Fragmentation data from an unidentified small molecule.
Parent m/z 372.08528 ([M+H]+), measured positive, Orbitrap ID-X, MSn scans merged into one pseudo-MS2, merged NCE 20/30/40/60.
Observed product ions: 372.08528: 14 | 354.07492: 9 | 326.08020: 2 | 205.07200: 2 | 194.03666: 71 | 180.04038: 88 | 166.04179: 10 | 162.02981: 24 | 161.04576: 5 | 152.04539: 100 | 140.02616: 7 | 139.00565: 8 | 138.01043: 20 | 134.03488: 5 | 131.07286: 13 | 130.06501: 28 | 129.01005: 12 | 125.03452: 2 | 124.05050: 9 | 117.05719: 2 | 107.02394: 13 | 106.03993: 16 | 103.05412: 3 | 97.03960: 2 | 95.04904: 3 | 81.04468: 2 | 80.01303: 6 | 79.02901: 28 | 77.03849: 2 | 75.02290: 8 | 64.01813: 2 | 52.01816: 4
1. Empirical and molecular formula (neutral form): C17H14ClN5O3
2. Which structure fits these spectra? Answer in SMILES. O=C(NC1CCN(c2cccc(Cl)c2)C1=O)c1ccc2[nH]c(=O)[nH]c2n1
